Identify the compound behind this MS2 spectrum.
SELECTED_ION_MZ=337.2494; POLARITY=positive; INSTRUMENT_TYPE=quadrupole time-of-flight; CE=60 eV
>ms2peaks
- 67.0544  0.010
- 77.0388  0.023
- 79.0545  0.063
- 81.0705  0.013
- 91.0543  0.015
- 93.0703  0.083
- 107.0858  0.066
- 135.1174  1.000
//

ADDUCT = [M+H]+
FORMULA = C19H32N2O3
SMILES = CC(C)C(NC(=O)C12CC3CC(CC(C3)C1)C2)C(=O)NCCCO
